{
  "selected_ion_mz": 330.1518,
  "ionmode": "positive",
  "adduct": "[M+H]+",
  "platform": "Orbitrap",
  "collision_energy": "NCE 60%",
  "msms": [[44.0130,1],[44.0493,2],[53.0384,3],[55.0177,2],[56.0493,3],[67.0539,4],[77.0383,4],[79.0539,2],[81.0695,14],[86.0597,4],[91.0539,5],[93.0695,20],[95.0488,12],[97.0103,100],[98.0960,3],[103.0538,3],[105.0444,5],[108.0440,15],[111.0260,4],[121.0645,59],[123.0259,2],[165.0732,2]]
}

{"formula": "C19H23NO2S", "smiles": "CC(Oc1ccccc1)C(=O)NCC1(c2ccsc2)CCCC1"}
